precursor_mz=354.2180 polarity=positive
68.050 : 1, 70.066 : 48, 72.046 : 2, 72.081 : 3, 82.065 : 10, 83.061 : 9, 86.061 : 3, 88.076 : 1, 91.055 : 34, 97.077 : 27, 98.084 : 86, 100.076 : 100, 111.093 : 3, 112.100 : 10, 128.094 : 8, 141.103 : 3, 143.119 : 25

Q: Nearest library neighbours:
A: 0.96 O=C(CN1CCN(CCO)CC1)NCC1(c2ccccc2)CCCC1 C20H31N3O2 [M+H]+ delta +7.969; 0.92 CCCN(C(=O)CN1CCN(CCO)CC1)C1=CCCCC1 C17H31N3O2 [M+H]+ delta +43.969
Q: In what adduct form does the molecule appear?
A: [M+H]+
Q: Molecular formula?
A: C21H27N3O2
Q: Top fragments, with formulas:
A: 143.119 C7H15N2O+; 112.100 C6H12N2+; 100.076 C5H10NO+; 98.084 C5H10N2+; 97.077 C5H9N2+; 91.055 C7H7+; 82.065 C5H8N+; 70.066 C4H8N+
Q: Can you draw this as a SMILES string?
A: O=C(CN1CCN(CCO)CC1)N(Cc1ccccc1)c1ccccc1
Q: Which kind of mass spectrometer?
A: Bruker timsTOF Pro 2
Q: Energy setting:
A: 60 eV
Q: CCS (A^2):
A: 189.2
